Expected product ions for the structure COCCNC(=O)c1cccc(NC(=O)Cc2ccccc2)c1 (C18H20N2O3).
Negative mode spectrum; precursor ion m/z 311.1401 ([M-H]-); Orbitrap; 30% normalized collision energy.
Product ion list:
91.055|22
92.050|12
117.034|2
118.029|4
187.051|14
193.097|3
219.077|100
311.137|5
